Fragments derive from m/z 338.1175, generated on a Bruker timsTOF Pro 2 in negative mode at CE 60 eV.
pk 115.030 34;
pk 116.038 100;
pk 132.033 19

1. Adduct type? [M-H]-
2. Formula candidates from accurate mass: C14H23ClFNO5 (-0.3 ppm), C15H21N3O4S (-1.5 ppm), C14H19FN5O2P (-3.7 ppm), C11H20F2N5O3P (-7.1 ppm); 59 CHNOPSFCl formulas within 10 ppm
3. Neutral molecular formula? C15H21N3O4S
4. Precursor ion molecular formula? C15H20N3O4S-
5. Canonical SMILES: c1[nH]c2ncccc2c1S(=O)(=O)N1CC(COC)OC(C)(C)C1
6. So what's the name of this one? 6-(methoxymethyl)-2,2-dimethyl-4-{1H-pyrrolo[2,3-b]pyridine-3-sulfonyl}morpholine
